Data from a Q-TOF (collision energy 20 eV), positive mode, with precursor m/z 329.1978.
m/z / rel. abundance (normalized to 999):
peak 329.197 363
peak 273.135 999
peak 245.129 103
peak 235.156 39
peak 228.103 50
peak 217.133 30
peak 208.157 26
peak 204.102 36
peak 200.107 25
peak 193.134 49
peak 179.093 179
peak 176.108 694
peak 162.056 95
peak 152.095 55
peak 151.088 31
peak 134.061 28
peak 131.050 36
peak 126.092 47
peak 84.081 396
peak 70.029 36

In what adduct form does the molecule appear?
[M+H]+
Which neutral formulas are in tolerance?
C12H30Cl2N6 (-1.1 ppm), C18H24N4O2 (+1.8 ppm), C14H30ClFN2O3 (-7.2 ppm), C15H28N4O2S (-8.5 ppm); 29 CHNOPSFCl formulas within 10 ppm
What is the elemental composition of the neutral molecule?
C18H24N4O2
Rings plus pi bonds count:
9
Propose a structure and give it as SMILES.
CC(C)(C)n1cc(C(=O)N2CCCC2COc2ccccc2)nn1
Name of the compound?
1-tert-butyl-4-[(2S)-2-(phenoxymethyl)pyrrolidine-1-carbonyl]-1H-1,2,3-triazole
